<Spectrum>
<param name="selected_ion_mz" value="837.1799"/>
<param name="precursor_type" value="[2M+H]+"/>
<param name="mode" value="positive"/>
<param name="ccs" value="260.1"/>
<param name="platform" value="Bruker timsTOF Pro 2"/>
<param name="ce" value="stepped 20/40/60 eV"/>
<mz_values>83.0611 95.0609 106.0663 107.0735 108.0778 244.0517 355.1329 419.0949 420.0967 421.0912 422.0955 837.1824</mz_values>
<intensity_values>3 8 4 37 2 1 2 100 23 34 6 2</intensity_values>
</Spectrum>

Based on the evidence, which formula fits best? C19H19ClN4O3S. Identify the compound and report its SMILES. Cc1n[nH]cc1CNC(=O)c1cc(S(=O)(=O)N(C)c2ccccc2)ccc1Cl.
